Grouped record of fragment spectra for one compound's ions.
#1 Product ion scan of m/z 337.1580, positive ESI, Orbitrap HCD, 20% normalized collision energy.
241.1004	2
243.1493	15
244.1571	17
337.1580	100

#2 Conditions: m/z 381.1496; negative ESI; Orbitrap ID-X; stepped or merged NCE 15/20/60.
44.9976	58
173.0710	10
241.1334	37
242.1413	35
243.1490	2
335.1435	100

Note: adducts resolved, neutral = 336.1507 from 337.1580 as [M+H]+, 336.1514 from 381.1496 as [M+HCOO]-.
{"formula": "C17H24N2O3S", "fragments": "from the [M+H]+ precursor, 244.1571 C15H20N2O+, 243.1493 C15H19N2O+", "smiles": "CCS(=O)(=O)N1CCCc2ccc(NC(=O)C3CCCC3)cc21"}
